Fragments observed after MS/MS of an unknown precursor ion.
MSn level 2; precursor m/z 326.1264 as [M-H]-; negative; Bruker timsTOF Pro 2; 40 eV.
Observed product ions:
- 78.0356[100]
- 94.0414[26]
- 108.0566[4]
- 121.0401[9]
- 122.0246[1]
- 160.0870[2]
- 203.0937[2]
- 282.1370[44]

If [M-H]- is correct, the neutral compound is 326.1264 + 1.0073 = 327.1337 Da.
Of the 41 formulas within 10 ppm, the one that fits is C16H17N5O3 (+1.6 ppm, RDBE 11).
Annotated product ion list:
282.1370 C15H16N5O-, loss of carbon dioxide (CO2)
121.0401 C6H5N2O-, loss of C10H11N3O2
108.0566 C5H6N3-, loss of C11H10N2O3
94.0414 C4H4N3-, loss of C12H12N2O3
78.0356 C5H4N-, loss of C11H12N4O3
Note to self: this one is O=C(NC1CCCN(c2ncccn2)C1)c1ccc(C(=O)O)nc1, C16H17N5O3.
